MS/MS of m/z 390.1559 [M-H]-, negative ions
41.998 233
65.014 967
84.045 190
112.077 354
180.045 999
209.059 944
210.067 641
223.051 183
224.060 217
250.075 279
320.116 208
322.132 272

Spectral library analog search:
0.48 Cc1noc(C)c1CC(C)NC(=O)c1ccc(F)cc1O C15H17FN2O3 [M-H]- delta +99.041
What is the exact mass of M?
391.1644
Formulas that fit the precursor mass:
C15H22N9O2P (-0.6 ppm), C21H21N5O3 (-3.2 ppm), C10H26FN7O6S (-4.5 ppm); 50 CHNOPSFCl formulas within 5 ppm
MolecularFormula:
C21H21N5O3
Which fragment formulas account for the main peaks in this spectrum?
223.051 C13H7N2O2-, 210.067 C12H8N3O-, 209.059 C12H7N3O-, 112.077 C6H10NO-, 84.045 C4H6NO-, 41.998 CNO-
Neutral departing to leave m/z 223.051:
C8H13N3O
Output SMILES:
C1CN(C(=O)c2cc3nc(-c4ccccc4)cc(=O)n3[nH]2)CCN1C(=O)C1CC1
Annotated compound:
2-(4-cyclopropanecarbonylpiperazine-1-carbonyl)-5-phenyl-4H,7H-pyrazolo[1,5-a]pyrimidin-7-one
MS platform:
Orbitrap ID-X
CE:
60% (normalized)
